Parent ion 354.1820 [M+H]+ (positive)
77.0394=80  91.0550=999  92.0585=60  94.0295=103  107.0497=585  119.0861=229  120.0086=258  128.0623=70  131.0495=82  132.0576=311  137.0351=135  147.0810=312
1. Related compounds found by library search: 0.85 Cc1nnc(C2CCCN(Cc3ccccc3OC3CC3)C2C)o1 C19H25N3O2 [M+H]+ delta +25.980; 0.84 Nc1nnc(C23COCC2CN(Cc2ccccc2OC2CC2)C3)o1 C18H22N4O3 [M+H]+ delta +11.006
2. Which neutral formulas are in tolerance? C20H23N3O3 (+2.2 ppm), C18H25F2N3S (+2.8 ppm), C13H20FN9O2 (+6.6 ppm), C13H28N3O6P (+8.9 ppm), C18H22F3N3O (+9.1 ppm); 46 CHNOPSFCl formulas within 10 ppm
3. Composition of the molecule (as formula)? C20H23N3O3
4. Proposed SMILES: O=C(NC1CCCOc2ccccc21)c1c[nH]c(C(=O)N2CCCC2)c1
5. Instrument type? Bruker timsTOF Pro 2
6. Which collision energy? 60 eV
7. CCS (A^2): 193.2
